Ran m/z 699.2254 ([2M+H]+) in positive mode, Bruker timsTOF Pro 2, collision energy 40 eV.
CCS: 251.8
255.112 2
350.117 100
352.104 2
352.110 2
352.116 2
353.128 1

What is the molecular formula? C16H19N3O4S.
